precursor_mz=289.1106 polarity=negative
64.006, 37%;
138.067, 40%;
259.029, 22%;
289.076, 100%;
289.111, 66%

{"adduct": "[M-H]-", "candidate_formulas": "C14H15FN4O2 (-0.1 ppm), C6H17ClF2N8O (-1.1 ppm), C15H19N2O2P (-1.9 ppm), C8H21Cl2FN6 (-3.5 ppm), C9H15F5N4O (+4.4 ppm); 15 CHNOPSFCl formulas within 5 ppm", "formula": "C14H15FN4O2", "fragments": "64.006 C3N2-", "groups": "urea, benzene ring, pyrrolidine, aryl fluoride", "smiles": "O=C(Nc1nc(Cc2ccc(F)cc2)no1)N1CCCC1", "name": "N-{3-[(4-fluorophenyl)methyl]-1,2,4-oxadiazol-5-yl}pyrrolidine-1-carboxamide", "instrument": "Orbitrap ID-X", "collision_energy": "NCE 20/45/60 merged"}
